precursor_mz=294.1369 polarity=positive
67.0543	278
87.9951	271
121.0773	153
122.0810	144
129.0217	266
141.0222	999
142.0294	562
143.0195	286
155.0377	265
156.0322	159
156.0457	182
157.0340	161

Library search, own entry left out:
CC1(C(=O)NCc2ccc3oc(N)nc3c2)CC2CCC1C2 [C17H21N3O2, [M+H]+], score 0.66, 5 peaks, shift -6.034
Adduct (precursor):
[M+H]+
State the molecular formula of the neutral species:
C15H20ClN3O
Best-matching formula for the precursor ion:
C15H21ClN3O+
Label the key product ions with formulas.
155.0377 C7H8ClN2+; 141.0222 C6H6ClN2+; 67.0543 C5H7+
Molecular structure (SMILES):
C1CC1C(NC(=O)c1nc(C(C)C)ncc1Cl)C1CC1
Which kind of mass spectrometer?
Bruker timsTOF Pro 2
Energy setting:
60 eV
CCS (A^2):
174.7
